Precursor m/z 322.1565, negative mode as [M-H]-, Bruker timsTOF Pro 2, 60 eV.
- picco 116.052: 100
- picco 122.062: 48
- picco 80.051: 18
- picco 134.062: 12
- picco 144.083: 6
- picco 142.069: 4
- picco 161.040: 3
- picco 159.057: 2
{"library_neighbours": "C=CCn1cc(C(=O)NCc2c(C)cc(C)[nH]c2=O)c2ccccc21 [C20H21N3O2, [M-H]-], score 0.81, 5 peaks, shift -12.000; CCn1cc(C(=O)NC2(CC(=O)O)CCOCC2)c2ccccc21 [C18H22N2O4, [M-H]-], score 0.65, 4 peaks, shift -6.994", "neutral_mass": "323.1634", "formula": "C19H21N3O2", "fragments": "144.083 C10H10N-, 134.062 C8H8NO-, 122.062 C7H8NO-, 116.052 C8H6N-, 80.051 C5H6N-", "smiles": "CCn1cc(C(=O)NCc2c(C)cc(C)[nH]c2=O)c2ccccc21", "name": "N-[(4,6-dimethyl-2-oxo-1,2-dihydropyridin-3-yl)methyl]-1-ethyl-1H-indole-3-carboxamide"}
